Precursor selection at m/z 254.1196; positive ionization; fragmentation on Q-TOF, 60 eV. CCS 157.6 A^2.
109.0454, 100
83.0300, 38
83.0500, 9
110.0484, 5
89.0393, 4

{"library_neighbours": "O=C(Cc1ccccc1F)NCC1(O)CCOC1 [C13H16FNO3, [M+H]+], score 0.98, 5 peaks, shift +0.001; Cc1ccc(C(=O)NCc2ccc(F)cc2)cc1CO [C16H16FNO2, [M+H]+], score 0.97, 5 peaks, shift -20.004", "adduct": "[M+H]+", "neutral_mass": "253.1114", "candidate_formulas": "C8H20ClN5S (-1.9 ppm), C13H16FNO3 (+3.6 ppm), C11H18F3NS (+4.4 ppm), C7H17FN5O2P (+7.6 ppm); 15 CHNOPSFCl formulas within 10 ppm", "formula": "C13H16FNO3", "precursor_ion": "C13H17FNO3+", "fragments": "109.0454 C7H6F+; 83.0500 C5H7O+", "diagnostic_ions": "109.0454 = fluorobenzyl", "smiles": "O=C(Cc1cccc(F)c1)NCC1(O)CCOC1"}
